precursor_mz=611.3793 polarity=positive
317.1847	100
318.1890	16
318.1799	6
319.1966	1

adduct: [2M+Na]+
neutral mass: 294.1943
formula: C16H26N2O3
fragments: 317.1847 C16H26N2NaO3+
rdbe: 5
instrument: Bruker timsTOF Pro 2
collision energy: 20 eV
ccs: 241.4
